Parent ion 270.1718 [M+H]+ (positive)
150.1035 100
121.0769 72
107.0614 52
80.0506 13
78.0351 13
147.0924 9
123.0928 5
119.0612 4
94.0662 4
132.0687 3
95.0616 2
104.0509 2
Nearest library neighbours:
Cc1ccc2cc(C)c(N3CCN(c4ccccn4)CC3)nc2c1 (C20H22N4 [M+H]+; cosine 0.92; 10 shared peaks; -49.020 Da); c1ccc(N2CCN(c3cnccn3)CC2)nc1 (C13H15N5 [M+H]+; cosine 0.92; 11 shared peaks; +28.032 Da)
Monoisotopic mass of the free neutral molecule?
269.1640
Candidate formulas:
C15H19N5 (+1.8 ppm), C7H23N7O2S (+4.2 ppm), C14H23NO4 (+6.7 ppm), C10H25FN3O2P (-8.6 ppm), C11H25ClFN3O (-9.3 ppm); 11 CHNOPSFCl formulas within 10 ppm
Formula:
C15H19N5
Structure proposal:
c1ccnc(N2CCN(c3nc(C)cnc3C)CC2)c1
Which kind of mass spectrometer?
Bruker timsTOF Pro 2
Energy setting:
40 eV
Collision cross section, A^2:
166.7
